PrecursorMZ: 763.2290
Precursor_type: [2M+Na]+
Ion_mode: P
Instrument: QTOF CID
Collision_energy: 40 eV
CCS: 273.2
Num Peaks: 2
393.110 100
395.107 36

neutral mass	370.1197
formula	C19H19ClN4O2
precursor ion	C38H38Cl2N8NaO4+
